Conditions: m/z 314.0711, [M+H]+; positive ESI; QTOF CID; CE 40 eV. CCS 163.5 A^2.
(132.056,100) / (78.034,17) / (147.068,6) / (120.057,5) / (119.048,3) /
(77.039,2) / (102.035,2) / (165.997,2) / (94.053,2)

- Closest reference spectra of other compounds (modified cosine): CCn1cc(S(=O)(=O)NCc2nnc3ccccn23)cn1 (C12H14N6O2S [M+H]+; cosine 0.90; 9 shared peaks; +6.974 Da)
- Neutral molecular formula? C14H11N5O2S
- Key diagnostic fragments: 77.039 = phenyl
- List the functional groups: nitrile; sulfonamide; benzene ring; pyridine
- Predicted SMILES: C(#N)c1ccccc1S(=O)(=O)NCc1nnc2ccccn12
